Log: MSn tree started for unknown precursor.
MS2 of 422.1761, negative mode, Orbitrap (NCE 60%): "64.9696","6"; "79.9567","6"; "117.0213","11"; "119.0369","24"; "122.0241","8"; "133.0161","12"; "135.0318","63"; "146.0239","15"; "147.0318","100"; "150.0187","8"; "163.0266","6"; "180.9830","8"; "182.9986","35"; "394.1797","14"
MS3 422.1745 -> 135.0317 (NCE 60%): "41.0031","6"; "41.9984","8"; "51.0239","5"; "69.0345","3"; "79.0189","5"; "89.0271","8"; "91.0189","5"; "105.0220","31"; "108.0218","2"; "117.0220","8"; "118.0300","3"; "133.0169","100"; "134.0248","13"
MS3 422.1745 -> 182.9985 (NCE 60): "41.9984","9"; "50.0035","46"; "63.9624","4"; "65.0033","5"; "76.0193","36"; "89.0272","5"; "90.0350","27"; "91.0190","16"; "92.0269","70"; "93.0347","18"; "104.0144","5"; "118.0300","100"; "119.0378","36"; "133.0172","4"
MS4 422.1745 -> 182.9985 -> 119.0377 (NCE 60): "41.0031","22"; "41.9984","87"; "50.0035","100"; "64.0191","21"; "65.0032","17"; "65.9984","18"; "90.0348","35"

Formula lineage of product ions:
C20H28N3O5S- -(C13H23N2O3S)-> C7H5NO2-
C20H28N3O5S- -(C13H23N2O2)-> C7H5NO3S- -(O2S)-> C7H5NO-
Give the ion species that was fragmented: [M-H]-. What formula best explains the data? C20H29N3O5S. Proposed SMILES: CCCN(CCC)C(=O)C1CCN(S(=O)(=O)c2ccc3c(c2)NC(=O)CO3)CC1. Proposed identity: 1-[(3-oxo-3,4-dihydro-2H-1,4-benzoxazin-6-yl)sulfonyl]-N,N-dipropylpiperidine-4-carboxamide.
